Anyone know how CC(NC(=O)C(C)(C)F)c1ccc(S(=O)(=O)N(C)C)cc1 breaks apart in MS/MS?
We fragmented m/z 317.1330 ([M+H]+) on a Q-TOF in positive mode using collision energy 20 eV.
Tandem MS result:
mz,intensity,formula
86.061,22,C4H8NO+
103.055,29,C5H8FO+
106.067,50,C4H9FNO+
121.066,58,
136.077,21,
148.113,338,
167.017,88,
208.114,297,C12H15FNO+
212.075,999,
224.109,105,
236.120,40,
272.076,124,C12H15FNO3S+
317.134,206,C14H22FN2O3S+
